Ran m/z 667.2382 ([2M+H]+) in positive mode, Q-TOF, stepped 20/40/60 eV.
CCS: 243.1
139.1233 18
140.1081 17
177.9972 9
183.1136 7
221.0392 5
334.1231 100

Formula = C16H19N3O3S
Rdbe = 9
Smiles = O=C(NCCN1CCCCCC1=O)c1cnc(-c2ccco2)s1
